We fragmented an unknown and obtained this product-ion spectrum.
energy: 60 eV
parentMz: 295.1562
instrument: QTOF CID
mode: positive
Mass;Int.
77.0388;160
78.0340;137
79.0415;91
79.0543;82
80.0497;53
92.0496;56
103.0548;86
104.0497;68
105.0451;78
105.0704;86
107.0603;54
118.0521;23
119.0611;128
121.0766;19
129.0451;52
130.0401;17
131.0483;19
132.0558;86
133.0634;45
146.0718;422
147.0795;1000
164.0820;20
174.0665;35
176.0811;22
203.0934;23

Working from [M+H]+: M = 295.1562 - 1.0073 = 294.1489 Da.
Mass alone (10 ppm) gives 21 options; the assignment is C17H18N4O, error +2.9 ppm, RDBE 11.
Reading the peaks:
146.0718 C8H8N3+, loss of C9H11NO
132.0558 C7H6N3+, loss of C10H13NO
129.0451 C8H5N2+, loss of C9H14N2O
105.0704 C8H9+, loss of C9H10N4O
103.0548 C8H7+, loss of C9H12N4O
79.0543 C6H7+, loss of C11H12N4O
77.0388 C6H5+, loss of C11H14N4O; phenyl
For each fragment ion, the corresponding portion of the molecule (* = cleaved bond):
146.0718 *c1cnc2c(c1)c(C)nn2C
105.0704 *CCc1ccccc1
103.0548 *CCc1ccccc1
79.0543 *c1ccccc1
Correct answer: n1(C)nc(C)c2cc(C(=O)NCCc3ccccc3)cnc21 with formula C17H18N4O
